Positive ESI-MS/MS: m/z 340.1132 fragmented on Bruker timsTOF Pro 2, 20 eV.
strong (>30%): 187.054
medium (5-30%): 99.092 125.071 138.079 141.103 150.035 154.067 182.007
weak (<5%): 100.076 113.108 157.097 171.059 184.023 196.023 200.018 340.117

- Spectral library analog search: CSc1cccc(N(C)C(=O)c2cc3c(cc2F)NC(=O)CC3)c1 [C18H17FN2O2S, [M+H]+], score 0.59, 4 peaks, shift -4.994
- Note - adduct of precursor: [M+H]+
- Monoisotopic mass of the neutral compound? 339.1053
- State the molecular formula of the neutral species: C15H18FN3O3S
- Fragment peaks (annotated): 187.054 C7H11N2O2S+; 182.007 C8H5FNOS+; 154.067 C8H9FNO+; 150.035 C8H5FNO+; 141.103 C7H13N2O+; 138.079 C7H10N2O+; 125.071 C6H9N2O+; 99.092 C5H11N2+
- RDBE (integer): 8
- SMILES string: c1(CC(C)C)noc(CS(=O)CC(=O)Nc2cccc(F)c2)n1
